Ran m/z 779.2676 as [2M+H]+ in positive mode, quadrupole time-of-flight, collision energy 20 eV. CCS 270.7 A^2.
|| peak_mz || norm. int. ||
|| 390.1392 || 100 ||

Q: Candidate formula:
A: C20H21ClFN3O2
